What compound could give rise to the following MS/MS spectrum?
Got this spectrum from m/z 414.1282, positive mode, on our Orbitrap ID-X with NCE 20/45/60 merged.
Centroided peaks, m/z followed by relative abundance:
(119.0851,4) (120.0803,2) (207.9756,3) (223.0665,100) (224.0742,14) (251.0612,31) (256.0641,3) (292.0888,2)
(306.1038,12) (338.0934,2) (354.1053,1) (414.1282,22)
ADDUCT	[M+H]+
NEUTRAL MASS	413.1209
PRECURSOR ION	C21H21FN3O3S+
FRAGMENTS	306.1038 C18H13FN3O+, 256.0641 C14H9FN2O2+, 251.0612 C15H8FN2O+, 223.0665 C14H8FN2+
FORMULA	C21H20FN3O3S
RDBE	13
GROUPS	ester; amide; methoxy; thioether; benzene ring; pyridine; aryl fluoride
SMILES	COC(=O)C(CCSC)NC(=O)c1cc(-c2ccccn2)nc2cc(F)ccc12
